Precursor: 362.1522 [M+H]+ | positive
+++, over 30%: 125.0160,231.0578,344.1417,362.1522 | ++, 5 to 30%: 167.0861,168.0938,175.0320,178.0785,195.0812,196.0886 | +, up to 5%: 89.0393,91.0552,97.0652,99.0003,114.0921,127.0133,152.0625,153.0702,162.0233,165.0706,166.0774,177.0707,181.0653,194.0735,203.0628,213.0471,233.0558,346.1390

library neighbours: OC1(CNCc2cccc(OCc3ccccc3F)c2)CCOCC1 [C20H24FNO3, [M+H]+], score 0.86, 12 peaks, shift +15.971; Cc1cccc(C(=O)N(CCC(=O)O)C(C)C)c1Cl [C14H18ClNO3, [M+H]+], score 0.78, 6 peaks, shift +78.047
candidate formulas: C14H27F3NO2PS (-0.8 ppm), C20H24ClNO3 (+1.3 ppm), C13H26F2NO6P (-4.6 ppm), C14H23N3O8 (-9.9 ppm), C10H28ClN7OS2 (-10.0 ppm); 81 CHNOPSFCl formulas within 10 ppm
formula: C20H24ClNO3
precursor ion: C20H25ClNO3+
fragments: 344.1417 C20H23ClNO2+, 231.0578 C14H12ClO+, 125.0160 C7H6Cl+
rdbe: 9
smiles: OC1(CNCc2cccc(OCc3ccccc3Cl)c2)CCOCC1
instrument: Bruker timsTOF Pro 2
collision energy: stepped 20/40/60 eV
ccs: 185.1
